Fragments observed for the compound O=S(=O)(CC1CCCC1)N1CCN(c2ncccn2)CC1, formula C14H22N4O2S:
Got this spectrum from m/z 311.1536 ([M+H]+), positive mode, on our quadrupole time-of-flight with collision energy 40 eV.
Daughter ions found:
strong (>30%): 96.056 [C4H6N3+] 122.072 [C6H8N3+]
medium (5-30%): 68.050 [C4H6N+] 83.086 [C6H11+] 120.056 [C6H6N3+] 148.087 [C8H10N3+] 163.098 [C8H11N4+] 165.114 [C8H13N4+]
